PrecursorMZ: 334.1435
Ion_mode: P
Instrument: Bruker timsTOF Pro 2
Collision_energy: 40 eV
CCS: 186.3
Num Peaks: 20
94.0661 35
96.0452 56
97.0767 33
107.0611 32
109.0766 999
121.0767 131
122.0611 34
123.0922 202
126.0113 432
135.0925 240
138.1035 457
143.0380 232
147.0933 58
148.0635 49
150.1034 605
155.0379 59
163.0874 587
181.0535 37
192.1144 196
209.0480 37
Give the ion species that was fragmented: [M+H]+. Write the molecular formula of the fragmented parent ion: C16H21ClN5O+. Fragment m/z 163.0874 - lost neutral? C7H10ClN3. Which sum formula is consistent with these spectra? C16H20ClN5O. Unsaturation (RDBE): 9. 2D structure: Cc1c(C2CNCC2C(=O)NCc2ccc(Cl)cn2)cnn1C.
